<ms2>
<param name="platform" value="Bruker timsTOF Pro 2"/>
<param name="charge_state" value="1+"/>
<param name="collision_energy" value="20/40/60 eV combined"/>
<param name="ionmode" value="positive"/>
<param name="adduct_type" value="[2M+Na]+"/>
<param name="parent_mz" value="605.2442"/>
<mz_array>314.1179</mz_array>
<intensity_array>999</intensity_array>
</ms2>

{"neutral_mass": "291.1271", "formula": "C16H18FNO3"}
